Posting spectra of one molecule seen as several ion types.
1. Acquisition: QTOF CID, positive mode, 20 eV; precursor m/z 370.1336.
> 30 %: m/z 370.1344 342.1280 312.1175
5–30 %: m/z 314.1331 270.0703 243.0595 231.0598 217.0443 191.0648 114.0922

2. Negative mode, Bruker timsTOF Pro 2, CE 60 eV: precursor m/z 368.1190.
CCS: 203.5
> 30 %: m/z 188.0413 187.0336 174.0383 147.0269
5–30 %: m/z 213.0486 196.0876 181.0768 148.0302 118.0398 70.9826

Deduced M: 369.1263 from 370.1336 as [M+H]+; 369.1263 from 368.1190 as [M-H]-.
Q: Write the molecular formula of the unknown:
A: C18H19N5O2S
Q: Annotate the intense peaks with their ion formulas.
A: from the [M+H]+ precursor, 217.0443 C11H9N2OS+; 191.0648 C10H11N2S+
Q: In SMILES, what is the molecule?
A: Cc1ccc(-c2csc(NC(=O)c3cn(CC4(C)COC4)nn3)n2)cc1
